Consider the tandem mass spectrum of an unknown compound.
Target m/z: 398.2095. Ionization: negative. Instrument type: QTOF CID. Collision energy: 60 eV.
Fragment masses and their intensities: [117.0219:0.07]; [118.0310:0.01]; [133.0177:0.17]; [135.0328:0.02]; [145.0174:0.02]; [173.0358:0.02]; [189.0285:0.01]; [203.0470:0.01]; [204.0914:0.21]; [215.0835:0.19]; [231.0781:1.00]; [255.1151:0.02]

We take [M-H]-, so the intact neutral weighs 398.2095 + 1.0073 = 399.2168 Da.
64 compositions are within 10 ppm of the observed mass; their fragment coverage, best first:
C15H29N9O2S +0.7 ppm, 99%
C20H34NO5P -1.7 ppm, 99%
C22H29N3O4 +2.4 ppm, 99%
C20H26FN7O -3.8 ppm, 99%
Fragment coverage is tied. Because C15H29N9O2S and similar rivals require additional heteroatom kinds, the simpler C22H29N3O4 is chosen (+2.4 ppm; RDBE 10).
Assigned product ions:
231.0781 C12H11N2O3-, loss of C10H17NO
215.0835 C12H11N2O2-, loss of C10H17NO2
204.0914 C11H12N2O2-, loss of C11H16NO2
133.0177 C7H3NO2-, loss of C15H25N2O2
117.0219 C7H3NO-, loss of C15H25N2O3
Substructures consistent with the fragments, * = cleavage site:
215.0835 *C(=O)Nc1cc(C(=O)N2CCCC2)ccc1*
204.0914 *Nc1cc(C(=O)N2CCCC2)ccc1O*
We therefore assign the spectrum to COc1ccc(C(=O)N2CCCC2)cc1NC(=O)C1CC(=O)N(C2CCCC2)C1, a compound of formula C22H29N3O4.
